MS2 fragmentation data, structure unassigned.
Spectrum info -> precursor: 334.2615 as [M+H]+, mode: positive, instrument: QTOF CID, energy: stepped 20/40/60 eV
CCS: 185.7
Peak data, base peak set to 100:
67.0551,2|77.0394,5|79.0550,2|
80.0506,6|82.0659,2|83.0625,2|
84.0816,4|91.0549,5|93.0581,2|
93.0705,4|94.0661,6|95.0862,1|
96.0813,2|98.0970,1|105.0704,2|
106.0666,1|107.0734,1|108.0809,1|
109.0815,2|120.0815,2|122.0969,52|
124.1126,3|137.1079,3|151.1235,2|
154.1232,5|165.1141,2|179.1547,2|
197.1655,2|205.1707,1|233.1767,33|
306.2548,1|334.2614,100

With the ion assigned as [M+H]+, the free molecule has mass 334.2615 - 1.0073 = 333.2542.
Against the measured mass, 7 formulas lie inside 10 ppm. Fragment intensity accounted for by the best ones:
C15H32FN5O2 +0.7 ppm, 14%
C16H36N3O2P -0.9 ppm, 22%
C18H31N5O +4.1 ppm, 78%
C18H39NS2 +5.5 ppm, 1%
C15H35N5OS -6.0 ppm, 9%
Fragment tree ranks C18H31N5O first (+4.1 ppm, RDBE 6).
Given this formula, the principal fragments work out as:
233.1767 C13H21N4+, loss of C5H11NO
154.1232 C9H16NO+, loss of C9H16N4
122.0969 C8H12N+, loss of C10H20N4O
94.0661 C6H8N+, loss of C12H24N4O
91.0549 C7H7+, loss of C11H25N5O
80.0506 C5H6N+, loss of C13H26N4O
77.0394 C6H5+, loss of C12H27N5O
So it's c1c(CN2CCC(NC3CCOCC3)CC2)nnn1C1CCCC1, which fits C18H31N5O.
